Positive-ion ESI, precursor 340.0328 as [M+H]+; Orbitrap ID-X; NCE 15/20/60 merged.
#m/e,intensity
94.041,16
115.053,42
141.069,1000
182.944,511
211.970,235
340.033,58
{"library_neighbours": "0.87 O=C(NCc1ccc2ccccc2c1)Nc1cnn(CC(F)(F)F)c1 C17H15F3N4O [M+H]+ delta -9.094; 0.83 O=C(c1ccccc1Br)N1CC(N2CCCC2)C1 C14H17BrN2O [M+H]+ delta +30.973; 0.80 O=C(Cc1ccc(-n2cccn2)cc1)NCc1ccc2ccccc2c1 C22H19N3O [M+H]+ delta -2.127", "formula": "C18H14BrNO", "precursor_ion": "C18H15BrNO+", "rdbe": "12", "groups": "amide; benzene ring; aryl bromide", "smiles": "O=C(NCc1cccc2ccccc12)c1ccccc1Br", "name": "2-Bromo-N-(1-naphthylmethyl)benzamide"}
